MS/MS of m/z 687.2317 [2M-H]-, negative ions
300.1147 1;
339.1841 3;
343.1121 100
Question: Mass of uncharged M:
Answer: 344.1197
Question: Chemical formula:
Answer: C16H14F2N6O
Question: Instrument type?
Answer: Bruker timsTOF Pro 2
Question: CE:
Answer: 20 eV
Question: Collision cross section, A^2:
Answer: 260.4
